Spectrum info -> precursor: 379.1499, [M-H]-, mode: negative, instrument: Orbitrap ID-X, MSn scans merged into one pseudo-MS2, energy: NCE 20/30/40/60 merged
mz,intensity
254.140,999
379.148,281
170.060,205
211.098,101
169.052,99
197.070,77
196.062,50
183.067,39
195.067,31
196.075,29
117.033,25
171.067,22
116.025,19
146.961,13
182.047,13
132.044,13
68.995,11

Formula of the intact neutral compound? C17H19F3N6O
Calc. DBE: 10
State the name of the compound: Upadacitinib
Candidate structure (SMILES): CCC1CN(C(=O)NCC(F)(F)F)CC1c1cnc2cnc3[nH]ccc3n12
